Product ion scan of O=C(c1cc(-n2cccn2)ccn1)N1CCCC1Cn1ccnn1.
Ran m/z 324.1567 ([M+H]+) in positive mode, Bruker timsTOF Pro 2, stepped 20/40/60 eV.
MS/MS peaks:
Faint, below 5%: 117.0452 / 241.1081 | Moderate, 5-30%: 69.0451 / 76.0185 / 172.0514 / 324.1573 | Intense, above 30% of base peak: 144.0562 / 255.1248
